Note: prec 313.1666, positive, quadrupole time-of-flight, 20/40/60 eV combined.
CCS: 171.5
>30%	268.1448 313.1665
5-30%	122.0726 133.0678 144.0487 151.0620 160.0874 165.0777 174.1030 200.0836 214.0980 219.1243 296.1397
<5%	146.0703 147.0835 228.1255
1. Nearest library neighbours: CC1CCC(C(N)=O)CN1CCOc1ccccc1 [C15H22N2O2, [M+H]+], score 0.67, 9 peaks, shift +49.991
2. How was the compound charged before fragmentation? [M+H]+
3. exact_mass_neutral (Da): 312.1586
4. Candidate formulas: C11H26Cl2N6 (-0.9 ppm), C17H20N4O2 (+2.2 ppm), C13H25FO7 (+2.9 ppm), C12H18F2N8 (-9.4 ppm), C15H30Cl2O2 (-9.5 ppm); 31 CHNOPSFCl formulas within 10 ppm
5. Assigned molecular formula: C17H20N4O2
6. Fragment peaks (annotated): 296.1397 C17H18N3O2+, 268.1448 C16H18N3O+, 174.1030 C10H12N3+
7. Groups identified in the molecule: amide; benzene ring; piperidine
8. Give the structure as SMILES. NC(=O)c1cncc(N2CCCC(COc3ccccc3)C2)n1
